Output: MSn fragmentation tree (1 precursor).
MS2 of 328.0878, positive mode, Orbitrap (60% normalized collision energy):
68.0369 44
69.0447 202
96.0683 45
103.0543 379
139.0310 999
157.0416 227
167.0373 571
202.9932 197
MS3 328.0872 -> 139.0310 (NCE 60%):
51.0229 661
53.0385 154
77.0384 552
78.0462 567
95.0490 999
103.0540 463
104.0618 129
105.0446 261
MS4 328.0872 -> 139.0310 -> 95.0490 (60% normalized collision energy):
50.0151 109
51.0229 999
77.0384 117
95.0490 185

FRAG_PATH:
C14H19ClN3O2S+ -(C6H11N3O2S)-> C8H8Cl+
- Adduct: [M+H]+
- So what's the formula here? C14H18ClN3O2S
- Translate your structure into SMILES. Cc1cc(S(=O)(=O)NCCCn2ccnc2)c(C)cc1Cl
